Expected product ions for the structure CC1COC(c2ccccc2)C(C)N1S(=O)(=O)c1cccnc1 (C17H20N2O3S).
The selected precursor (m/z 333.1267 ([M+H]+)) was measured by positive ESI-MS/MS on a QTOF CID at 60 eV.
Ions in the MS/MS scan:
m/z: 91.054 105.070 79.042 80.049 115.054 117.070 96.044 84.081 133.089 68.050 132.081 78.034 117.058 95.037 77.039 103.055
I(rel): 999 811 772 460 336 190 177 164 153 126 117 110 108 96 81 73
label: [C7H7+] [C8H9+] [C5H5N+] [C5H6N+] [C9H7+] [C9H9+] - [C5H10N+] [C9H11N+] [C4H6N+] [C9H10N+] [C5H4N+] [C8H7N+] - [C6H5+] [C8H7+]
